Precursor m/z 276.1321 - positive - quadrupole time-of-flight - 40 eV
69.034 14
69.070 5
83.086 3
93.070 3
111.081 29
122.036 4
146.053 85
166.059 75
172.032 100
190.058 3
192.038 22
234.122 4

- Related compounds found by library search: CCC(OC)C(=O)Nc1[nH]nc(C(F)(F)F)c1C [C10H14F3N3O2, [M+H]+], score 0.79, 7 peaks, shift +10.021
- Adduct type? [M+H]+
- Which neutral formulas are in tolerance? C12H16F3N3O (+1.0 ppm), C14H17N3O3 (-7.9 ppm), C12H22ClN3S (+9.2 ppm); 16 CHNOPSFCl formulas within 10 ppm
- Formula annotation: C12H16F3N3O
- For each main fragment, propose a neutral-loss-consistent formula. 192.038 C6H5F3N3O+; 172.032 C6H4F2N3O+; 166.059 C5H7F3N3+; 111.081 C7H11O+; 69.034 C4H5O+
- Functional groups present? amide; pyrazole; trifluoromethyl
- Which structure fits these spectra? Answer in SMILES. Cc1c(C(F)(F)F)n[nH]c1NC(=O)CC(C)C1CC1
